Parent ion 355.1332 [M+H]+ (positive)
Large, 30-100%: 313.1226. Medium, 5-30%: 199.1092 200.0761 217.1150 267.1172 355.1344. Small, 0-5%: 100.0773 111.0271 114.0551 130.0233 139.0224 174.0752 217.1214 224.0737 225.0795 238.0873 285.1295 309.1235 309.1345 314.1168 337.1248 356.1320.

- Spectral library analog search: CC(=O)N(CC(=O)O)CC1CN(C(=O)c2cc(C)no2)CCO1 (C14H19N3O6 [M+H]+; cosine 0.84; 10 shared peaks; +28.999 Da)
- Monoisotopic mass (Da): 354.1249
- Formula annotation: C16H22N2O5S
- Are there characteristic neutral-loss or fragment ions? 100.0773 = methylene-morpholinium
- Which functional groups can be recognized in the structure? carboxylic acid, amide, morpholine, thiophene
- Any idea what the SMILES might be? CC(=O)N(CC(=O)O)CC1CN(C(=O)Cc2ccc(C)s2)CCO1
- Instrument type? Bruker timsTOF Pro 2
- Which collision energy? 20 eV
- Collision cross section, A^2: 178.5
